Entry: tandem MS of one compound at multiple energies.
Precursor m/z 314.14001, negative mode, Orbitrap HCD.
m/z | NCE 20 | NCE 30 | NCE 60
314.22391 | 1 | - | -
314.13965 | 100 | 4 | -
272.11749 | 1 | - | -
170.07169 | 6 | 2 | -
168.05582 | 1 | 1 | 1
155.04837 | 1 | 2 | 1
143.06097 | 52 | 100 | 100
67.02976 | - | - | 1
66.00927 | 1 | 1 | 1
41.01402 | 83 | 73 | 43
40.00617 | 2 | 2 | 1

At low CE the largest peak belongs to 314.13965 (C19H16N5-); by high CE, 143.06097 (C9H7N2-) is largest.
{"adduct": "[M-H]-", "fragments": "143.06097 C9H7N2-, 41.01402 CHN2-", "formula": "C19H17N5", "smiles": "CC(N=C(NC#N)Nc1cccc2ncccc12)c1ccccc1"}
